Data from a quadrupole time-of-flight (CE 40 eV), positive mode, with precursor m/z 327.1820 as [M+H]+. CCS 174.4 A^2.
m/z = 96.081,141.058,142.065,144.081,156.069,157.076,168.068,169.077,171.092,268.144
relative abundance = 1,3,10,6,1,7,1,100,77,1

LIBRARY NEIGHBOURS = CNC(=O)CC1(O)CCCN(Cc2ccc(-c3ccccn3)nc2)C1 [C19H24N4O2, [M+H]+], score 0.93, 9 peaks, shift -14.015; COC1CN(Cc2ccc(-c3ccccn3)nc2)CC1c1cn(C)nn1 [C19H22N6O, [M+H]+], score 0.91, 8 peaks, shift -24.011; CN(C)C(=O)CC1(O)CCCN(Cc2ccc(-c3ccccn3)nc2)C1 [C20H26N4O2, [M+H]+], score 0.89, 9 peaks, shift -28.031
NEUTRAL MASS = 326.1743
FORMULA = C18H22N4O2
FRAGMENTS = 171.092 C11H11N2+; 169.077 C11H9N2+; 157.076 C10H9N2+; 144.081 C10H10N+; 142.065 C10H8N+
SMILES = NC(=O)CC1(O)CCCN(Cc2ccc(-c3ccccn3)nc2)C1
NAME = 2-[1-({[2,2'-bipyridin]-5-yl}methyl)-3-hydroxypiperidin-3-yl]acetamide
